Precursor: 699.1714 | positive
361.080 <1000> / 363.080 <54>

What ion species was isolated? [2M+Na]+. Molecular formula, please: C16H16F2N2O2S. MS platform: Bruker timsTOF Pro 2. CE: 40 eV. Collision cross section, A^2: 251.8.
